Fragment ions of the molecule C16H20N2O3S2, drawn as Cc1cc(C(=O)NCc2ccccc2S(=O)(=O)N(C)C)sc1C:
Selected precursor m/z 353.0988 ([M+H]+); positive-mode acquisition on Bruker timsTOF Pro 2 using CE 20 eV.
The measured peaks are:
strong (>30%): 139.0218 [C7H7OS+] 308.0413 [C14H14NO3S2+]
medium (5-30%): 310.0377
weak (<5%): 138.0377 [C7H8NS+] 141.0173
